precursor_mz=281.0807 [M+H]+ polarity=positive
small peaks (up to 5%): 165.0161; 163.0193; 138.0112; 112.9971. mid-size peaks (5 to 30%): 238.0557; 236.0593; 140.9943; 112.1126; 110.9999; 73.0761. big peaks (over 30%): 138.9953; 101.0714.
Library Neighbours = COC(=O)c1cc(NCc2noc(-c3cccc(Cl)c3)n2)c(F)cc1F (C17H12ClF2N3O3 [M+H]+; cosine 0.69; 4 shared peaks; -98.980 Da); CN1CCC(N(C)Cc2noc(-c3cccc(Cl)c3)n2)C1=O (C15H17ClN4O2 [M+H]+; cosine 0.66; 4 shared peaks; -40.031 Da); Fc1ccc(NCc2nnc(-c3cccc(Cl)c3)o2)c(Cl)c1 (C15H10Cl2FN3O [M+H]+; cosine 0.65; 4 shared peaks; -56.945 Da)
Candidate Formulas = C15H14F2OS (+0.3 ppm), C12H13ClN4O2 (+2.6 ppm), C11H18Cl2N2O2 (-4.0 ppm), C12H21ClOS2 (+4.2 ppm), C15H11F3O2 (+8.2 ppm); 45 CHNOPSFCl formulas within 10 ppm
Formula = C12H13ClN4O2
Fragments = 236.0593 C11H11ClN3O+; 110.9999 C6H4Cl+; 101.0714 C4H9N2O+; 73.0761 C3H9N2+
Groups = amide, tertiary amine, benzene ring, aryl chloride
Smiles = CN(CC(N)=O)Cc1noc(-c2ccc(Cl)cc2)n1
Instrument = Bruker timsTOF Pro 2
Collision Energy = stepped 20/40/60 eV
Ccs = 167.5
